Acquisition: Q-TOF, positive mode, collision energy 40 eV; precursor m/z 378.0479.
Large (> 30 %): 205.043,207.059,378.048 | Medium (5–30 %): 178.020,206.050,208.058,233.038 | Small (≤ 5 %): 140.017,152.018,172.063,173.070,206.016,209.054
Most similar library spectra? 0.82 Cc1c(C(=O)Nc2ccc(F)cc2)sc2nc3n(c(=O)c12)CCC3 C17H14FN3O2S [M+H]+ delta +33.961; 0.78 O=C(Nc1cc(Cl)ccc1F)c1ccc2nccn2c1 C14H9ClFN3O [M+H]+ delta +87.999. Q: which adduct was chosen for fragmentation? [M+H]+. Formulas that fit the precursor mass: C12H16ClF3NO5P (-0.1 ppm), C17H13ClFN3O2S (+1.4 ppm), C20H6F3N3O2 (-1.6 ppm); 165 CHNOPSFCl formulas within 10 ppm. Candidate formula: C17H13ClFN3O2S. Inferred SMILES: Cc1c(C(=O)Nc2ccc(F)c(Cl)c2)sc2nc3n(c(=O)c12)CCC3.
